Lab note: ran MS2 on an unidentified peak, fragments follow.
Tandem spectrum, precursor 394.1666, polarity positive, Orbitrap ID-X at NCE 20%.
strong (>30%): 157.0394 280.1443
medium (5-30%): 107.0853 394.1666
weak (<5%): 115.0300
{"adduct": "[M+H]+", "formula": "C21H20FN5O2", "smiles": "O=C(c1ccc2nccnc2c1)N1CC2CCCC2(COc2ncc(F)cn2)C1"}
